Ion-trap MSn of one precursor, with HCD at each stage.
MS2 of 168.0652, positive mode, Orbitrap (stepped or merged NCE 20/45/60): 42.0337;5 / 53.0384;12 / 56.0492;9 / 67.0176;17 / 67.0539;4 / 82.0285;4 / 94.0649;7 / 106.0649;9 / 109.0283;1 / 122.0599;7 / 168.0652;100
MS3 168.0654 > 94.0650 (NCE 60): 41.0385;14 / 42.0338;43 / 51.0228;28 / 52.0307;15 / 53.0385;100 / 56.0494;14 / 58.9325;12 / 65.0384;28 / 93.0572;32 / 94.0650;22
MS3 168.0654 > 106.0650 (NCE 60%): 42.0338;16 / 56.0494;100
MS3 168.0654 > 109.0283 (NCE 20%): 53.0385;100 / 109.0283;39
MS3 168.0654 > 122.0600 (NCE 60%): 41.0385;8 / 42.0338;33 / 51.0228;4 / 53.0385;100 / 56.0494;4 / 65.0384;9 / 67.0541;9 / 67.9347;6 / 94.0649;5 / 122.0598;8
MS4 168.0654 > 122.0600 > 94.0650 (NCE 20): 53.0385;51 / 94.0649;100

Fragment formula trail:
C8H10NO3+ -(C2H2O3)-> C6H8N+
C8H10NO3+ -(CH2O3)-> C7H8N+
C8H10NO3+ -(C2H5NO)-> C6H5O2+
C8H10NO3+ -(CH2O2)-> C7H8NO+ -(CO)-> C6H8N+
Question: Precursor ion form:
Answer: [M+H]+
Question: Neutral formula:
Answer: C8H9NO3
Question: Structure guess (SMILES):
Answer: Cc1cc(=O)c(C(=O)O)cn1C
